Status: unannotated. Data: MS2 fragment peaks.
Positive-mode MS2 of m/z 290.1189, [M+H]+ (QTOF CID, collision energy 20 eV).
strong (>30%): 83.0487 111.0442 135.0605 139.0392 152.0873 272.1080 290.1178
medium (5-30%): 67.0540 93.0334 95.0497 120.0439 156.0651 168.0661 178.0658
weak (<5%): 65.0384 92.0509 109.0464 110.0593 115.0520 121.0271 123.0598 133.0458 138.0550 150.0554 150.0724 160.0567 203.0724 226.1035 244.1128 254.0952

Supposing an [M+H]+ ion, M works out to 290.1189 - 1.0073 = 289.1116 Da.
31 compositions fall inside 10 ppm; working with C16H16FNO3 (+0.7 ppm; RDBE 9).
Fragment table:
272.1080 C16H15FNO2+, loss of water (H2O)
168.0661 C8H10NO3+, loss of C8H7F
152.0873 C9H11FN+, loss of C7H6O3
139.0392 C7H7O3+, loss of C9H10FN
135.0605 C9H8F+, loss of C7H9NO3
111.0442 C6H7O2+, loss of C10H10FNO
93.0334 C6H5O+, loss of C10H12FNO2
83.0487 C5H7O+, loss of C11H10FNO2
67.0540 C5H7+, loss of C11H10FNO3
Candidate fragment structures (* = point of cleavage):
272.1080 *C(=O)C12CC(C(=O)NC3CC3c3cccc(F)c3)(C1)C2
168.0661 *C(*)NC(=O)C12CC(C(=O)O)(C1)C2
152.0873 *NC1CC1c1cccc(F)c1
139.0392 *C(=O)C12CC(C(=O)O)(C1)C2
Candidate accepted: O=C(O)C12CC(C(=O)NC3CC3c3cccc(F)c3)(C1)C2, C16H16FNO3.
